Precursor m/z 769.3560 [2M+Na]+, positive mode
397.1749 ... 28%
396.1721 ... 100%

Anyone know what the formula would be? C20H27N3O2S. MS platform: Bruker timsTOF Pro 2. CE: 60 eV. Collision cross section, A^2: 276.3.
